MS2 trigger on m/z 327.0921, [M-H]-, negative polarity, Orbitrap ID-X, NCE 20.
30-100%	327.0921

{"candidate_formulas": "C16H16N4O2S (-0.1 ppm), C13H20ClF3N2S (+1.8 ppm), C11H17ClN8S (+2.5 ppm), C10H22Cl2N6S (-3.0 ppm), C13H23ClFO4P (-3.9 ppm); 33 CHNOPSFCl formulas within 5 ppm", "formula": "C16H16N4O2S"}
